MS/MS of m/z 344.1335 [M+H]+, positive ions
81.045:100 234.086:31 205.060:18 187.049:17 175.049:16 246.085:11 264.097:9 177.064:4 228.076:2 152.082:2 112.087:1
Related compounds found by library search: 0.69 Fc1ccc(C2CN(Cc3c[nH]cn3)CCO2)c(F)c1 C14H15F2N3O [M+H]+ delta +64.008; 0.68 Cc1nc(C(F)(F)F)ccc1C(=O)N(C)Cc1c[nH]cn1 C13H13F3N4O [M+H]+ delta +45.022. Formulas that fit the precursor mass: C14H16F3N5O2 (+1.8 ppm), C12H27ClN3O2PS (+3.5 ppm), C13H21ClF3N3O2 (-3.5 ppm); 59 CHNOPSFCl formulas within 10 ppm. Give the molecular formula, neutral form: C14H16F3N5O2. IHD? 8. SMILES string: CN(Cc1c[nH]cn1)C(=O)Cn1nc(C(F)(F)F)c2c1CCOC2. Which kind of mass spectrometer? Bruker timsTOF Pro 2. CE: 40 eV. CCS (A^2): 171.0.
